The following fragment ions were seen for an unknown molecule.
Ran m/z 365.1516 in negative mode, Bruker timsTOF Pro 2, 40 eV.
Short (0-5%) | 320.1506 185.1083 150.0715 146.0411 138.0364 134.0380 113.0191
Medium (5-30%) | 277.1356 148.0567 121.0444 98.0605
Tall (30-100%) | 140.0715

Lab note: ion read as [M+HCOO]-, so M = 365.1516 - 44.9982 = 320.1534 Da.
With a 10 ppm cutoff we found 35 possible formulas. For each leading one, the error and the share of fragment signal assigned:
C17H21FN2O3 -0.7 ppm, 100%
C13H20N8S +0.7 ppm, 100%
C10H18F2N8O2 +4.1 ppm, 98%
C15H18F2N6 -8.4 ppm, 100%
Both C17H21FN2O3 and C13H20N8S account for the product ions equally. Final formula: C17H21FN2O3 (-0.7 ppm, RDBE 8).
Proposed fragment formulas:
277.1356 C15H18FN2O2-, loss of C3H4O3
150.0715 C9H9FN-, loss of C9H13NO5
148.0567 C9H7FN-, loss of C9H15NO5
146.0411 C9H5FN-, loss of C9H17NO5
140.0715 C7H10NO2-, loss of C11H12FNO3
121.0444 C8H6F-, loss of C10H16N2O5
98.0605 C5H8NO-, loss of C13H14FNO4
Proposed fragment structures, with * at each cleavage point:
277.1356 *N1CCCC(O)(C(=O)N2CCc3cc(F)ccc3C2)C1
150.0715 *N1CCc2cc(F)ccc2C1
148.0567 *N1CCc2cc(F)ccc2C1
140.0715 *C1(O)CCCN(C(C)=O)C1
The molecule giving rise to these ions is CC(=O)N1CCCC(O)(C(=O)N2CCc3cc(F)ccc3C2)C1 (C17H21FN2O3).
